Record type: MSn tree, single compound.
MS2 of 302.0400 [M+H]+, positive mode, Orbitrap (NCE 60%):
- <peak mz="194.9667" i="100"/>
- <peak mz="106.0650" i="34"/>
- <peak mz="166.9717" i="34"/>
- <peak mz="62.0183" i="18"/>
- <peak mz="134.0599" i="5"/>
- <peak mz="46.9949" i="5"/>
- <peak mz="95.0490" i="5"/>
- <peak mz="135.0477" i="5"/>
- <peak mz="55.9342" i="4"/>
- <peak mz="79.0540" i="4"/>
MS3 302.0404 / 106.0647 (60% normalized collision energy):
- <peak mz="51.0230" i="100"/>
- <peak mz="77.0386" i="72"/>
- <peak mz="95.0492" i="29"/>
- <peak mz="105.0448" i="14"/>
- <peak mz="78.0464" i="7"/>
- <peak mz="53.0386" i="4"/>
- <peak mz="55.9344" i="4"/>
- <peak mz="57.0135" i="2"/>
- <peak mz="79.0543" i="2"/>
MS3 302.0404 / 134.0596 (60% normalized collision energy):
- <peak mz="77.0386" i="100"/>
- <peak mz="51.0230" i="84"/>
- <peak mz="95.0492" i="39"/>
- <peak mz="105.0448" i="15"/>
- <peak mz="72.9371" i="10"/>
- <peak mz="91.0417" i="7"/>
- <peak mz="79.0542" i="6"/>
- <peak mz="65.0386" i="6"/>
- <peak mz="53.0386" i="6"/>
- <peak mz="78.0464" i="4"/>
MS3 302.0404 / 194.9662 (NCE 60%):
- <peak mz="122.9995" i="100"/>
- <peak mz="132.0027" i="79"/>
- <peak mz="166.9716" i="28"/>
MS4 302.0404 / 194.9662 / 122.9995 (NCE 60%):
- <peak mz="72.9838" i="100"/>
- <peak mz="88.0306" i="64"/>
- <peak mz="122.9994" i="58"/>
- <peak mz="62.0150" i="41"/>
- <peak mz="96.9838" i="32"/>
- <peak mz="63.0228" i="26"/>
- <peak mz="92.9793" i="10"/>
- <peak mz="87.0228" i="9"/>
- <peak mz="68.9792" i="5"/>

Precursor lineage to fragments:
C16H13ClNOS+, minus C9H5ClOS gives C7H8N+
C16H13ClNOS+, minus C8H5ClS gives C8H8NO+
C16H13ClNOS+, minus C7H9N gives C9H4ClOS+
formula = C16H12ClNOS
smiles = CN(C(=O)c1sc2ccccc2c1Cl)c1ccccc1
name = 3-chloro-N-methyl-N-phenyl-1-benzothiophene-2-carboxamide
